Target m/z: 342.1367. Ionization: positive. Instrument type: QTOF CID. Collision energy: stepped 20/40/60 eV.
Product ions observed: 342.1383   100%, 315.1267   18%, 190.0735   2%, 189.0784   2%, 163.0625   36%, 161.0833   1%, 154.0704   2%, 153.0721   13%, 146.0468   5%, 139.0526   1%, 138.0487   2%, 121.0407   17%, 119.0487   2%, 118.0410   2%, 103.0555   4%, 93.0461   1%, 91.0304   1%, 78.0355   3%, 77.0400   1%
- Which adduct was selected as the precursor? [M+H]+
- State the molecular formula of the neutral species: C17H16FN5O2
- Identify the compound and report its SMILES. COc1cccc(F)c1C(C)NC(=O)c1ccnc(-n2cncn2)c1
